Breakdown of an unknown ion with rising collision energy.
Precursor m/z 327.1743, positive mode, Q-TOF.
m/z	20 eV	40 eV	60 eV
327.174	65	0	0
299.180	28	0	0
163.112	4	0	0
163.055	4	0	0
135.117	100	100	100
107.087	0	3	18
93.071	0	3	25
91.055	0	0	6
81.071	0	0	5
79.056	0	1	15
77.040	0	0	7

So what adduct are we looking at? [M+H]+
Anyone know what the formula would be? C16H26N2O3S
Q: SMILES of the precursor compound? CS(=O)(=O)N1CCN(C(=O)C23CC4CC(CC(C4)C2)C3)CC1
